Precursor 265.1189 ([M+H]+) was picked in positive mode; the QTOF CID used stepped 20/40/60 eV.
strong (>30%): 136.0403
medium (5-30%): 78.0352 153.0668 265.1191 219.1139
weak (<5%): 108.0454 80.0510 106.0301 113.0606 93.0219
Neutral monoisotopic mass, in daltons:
264.1110
Best-matching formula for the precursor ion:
C13H17N2O4+
Fragment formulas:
219.1139 C12H15N2O2+, 153.0668 C7H9N2O2+, 136.0403 C7H6NO2+, 108.0454 C6H6NO+, 78.0352 C5H4N+
m/z 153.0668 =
C7H9N2O2+
What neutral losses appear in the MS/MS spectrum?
CH2O2 (formic acid (or H2O + CO)) to 219.1139
Which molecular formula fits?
C13H16N2O4
Rings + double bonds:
7
Predicted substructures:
carboxylic acid, amide, methoxy, pyridine
2D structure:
COc1ncccc1C(=O)NC(C)(C(=O)O)C1CC1
Assigned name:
2-cyclopropyl-2-[(2-methoxypyridin-3-yl)formamido]propanoic acid
